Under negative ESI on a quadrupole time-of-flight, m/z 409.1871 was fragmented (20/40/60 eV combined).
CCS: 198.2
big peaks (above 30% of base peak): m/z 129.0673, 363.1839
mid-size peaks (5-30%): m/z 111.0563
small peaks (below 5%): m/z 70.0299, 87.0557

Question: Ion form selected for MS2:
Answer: [M+HCOO]-
Question: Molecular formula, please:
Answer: C18H25FN4O3
Question: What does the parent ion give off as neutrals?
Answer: CH2O2 (formic acid from the adduct) to 363.1839
Question: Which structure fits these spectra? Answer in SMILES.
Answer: CC(=O)NCCC(=O)NCCC(=O)N1CCN(c2ccc(F)cc2)CC1
